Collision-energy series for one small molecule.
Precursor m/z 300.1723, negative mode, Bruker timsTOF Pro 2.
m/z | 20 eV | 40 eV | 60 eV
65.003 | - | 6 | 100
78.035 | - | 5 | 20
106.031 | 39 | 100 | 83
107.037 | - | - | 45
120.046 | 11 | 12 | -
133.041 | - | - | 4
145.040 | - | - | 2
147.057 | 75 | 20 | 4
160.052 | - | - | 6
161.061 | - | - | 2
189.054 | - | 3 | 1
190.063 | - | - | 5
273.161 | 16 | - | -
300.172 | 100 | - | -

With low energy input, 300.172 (C17H22N3O2-) is the prominent product ion; with high energy input, 65.003 (C4HO-) is.
Anyone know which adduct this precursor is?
[M-H]-
Product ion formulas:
273.161 C16H21N2O2-, 147.057 C8H7N2O-, 78.035 C5H4N-, 65.003 C4HO-
Formula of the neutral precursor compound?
C17H23N3O2
Connectivity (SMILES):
Cc1cc(C(=O)NC2CCCCCCC2)c2c(C)noc2n1
